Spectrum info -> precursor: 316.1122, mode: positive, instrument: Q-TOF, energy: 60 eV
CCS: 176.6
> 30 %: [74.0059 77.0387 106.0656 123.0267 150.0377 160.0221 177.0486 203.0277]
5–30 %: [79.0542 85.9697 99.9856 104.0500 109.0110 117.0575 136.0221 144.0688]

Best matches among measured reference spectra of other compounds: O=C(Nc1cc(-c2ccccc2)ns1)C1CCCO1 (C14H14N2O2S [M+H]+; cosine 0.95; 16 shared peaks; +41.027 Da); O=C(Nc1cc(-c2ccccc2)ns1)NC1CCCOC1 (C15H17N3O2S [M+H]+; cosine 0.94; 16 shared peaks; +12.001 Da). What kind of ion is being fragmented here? [M+H]+. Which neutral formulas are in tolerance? C16H17N3O2S (+2.5 ppm), C12H17N3O7 (-5.5 ppm), C8H13F4N7O2 (-5.6 ppm), C8H16ClF2N7O2 (+8.6 ppm); 49 CHNOPSFCl formulas within 10 ppm. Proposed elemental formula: C16H17N3O2S. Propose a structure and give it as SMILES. O=C(Nc1cc(-c2ccccc2)ns1)NC1C=CC(CO)C1.
